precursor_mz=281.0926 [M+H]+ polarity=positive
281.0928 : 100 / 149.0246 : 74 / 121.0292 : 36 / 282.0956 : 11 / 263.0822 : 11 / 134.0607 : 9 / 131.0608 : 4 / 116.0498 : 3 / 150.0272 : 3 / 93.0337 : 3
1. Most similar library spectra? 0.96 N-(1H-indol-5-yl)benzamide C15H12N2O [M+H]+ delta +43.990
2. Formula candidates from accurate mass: C9H18ClN4O2P (-1.0 ppm), C16H12N2O3 (+1.9 ppm), C8H16N4O5S (+4.2 ppm); 35 CHNOPSFCl formulas within 10 ppm
3. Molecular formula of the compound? C16H12N2O3
4. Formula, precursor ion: C16H13N2O3+
5. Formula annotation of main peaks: 263.0822 C16H11N2O2+; 149.0246 C8H5O3+; 121.0292 C7H5O2+
6. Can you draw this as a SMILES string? O=C(O)c1cccc(C(=O)Nc2ccc3[nH]ccc3c2)c1
7. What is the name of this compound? 3-[(1H-indol-5-yl)carbamoyl]benzoic acid
8. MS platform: Bruker timsTOF Pro 2
9. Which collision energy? 20/40/60 eV combined
10. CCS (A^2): 168.1
